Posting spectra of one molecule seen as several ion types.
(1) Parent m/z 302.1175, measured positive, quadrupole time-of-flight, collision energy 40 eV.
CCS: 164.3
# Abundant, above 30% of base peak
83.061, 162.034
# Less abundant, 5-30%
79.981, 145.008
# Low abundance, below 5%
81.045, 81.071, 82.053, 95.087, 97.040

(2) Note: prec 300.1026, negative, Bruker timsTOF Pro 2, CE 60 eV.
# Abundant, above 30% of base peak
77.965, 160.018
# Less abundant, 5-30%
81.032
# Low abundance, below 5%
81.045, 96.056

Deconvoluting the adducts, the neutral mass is 301.1102 from 302.1175 as [M+H]+, 301.1099 from 300.1026 as [M-H]-.
{"formula": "C12H19N3O4S", "fragments": "from the [M+H]+ precursor, 145.008 C4H5N2O2S+; 83.061 C4H7N2+; 79.981 H2NO2S+", "smiles": "Cn1nccc1S(=O)(=O)NC1(CC(=O)O)CCCCC1"}
